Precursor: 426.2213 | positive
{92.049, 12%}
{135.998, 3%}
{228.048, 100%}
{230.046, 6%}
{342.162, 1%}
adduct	[M+H]+
candidate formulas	C24H31N3O2S (+0.8 ppm), C25H32NO3P (+4.8 ppm), C16H27F4N7O2 (-5.2 ppm), C14H26F3N9O3 (+6.9 ppm), C19H36ClNO7 (-9.4 ppm); 92 CHNOPSFCl formulas within 10 ppm
formula	C24H31N3O2S
precursor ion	C24H32N3O2S+
smiles	c1(C(=O)N2C(C)CN(C(=O)C(C)(C)C)CC2C)ccc(SCc2cccnc2)cc1
instrument	Bruker timsTOF Pro 2
collision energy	40 eV
ccs	193.2
